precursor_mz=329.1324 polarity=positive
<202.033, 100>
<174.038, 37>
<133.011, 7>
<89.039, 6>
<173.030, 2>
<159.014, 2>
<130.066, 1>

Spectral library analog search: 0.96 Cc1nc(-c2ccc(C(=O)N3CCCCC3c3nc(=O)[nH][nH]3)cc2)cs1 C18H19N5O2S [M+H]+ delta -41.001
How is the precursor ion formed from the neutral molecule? [M+H]+
Monoisotopic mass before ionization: 328.1245
Candidate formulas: C18H20N2O2S (+1.8 ppm), C17H22ClFO3 (+3.0 ppm), C12H20ClF3N4O (-8.1 ppm); 60 CHNOPSFCl formulas within 10 ppm
What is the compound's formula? C18H20N2O2S
What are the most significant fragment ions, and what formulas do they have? 202.033 C11H8NOS+; 174.038 C10H8NS+; 89.039 C7H5+
Propose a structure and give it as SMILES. Cc1nc(-c2ccc(C(=O)NC3CC3C3CCCO3)cc2)cs1
Instrument: Bruker timsTOF Pro 2
Collision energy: 20/40/60 eV combined
Collision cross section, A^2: 183.6
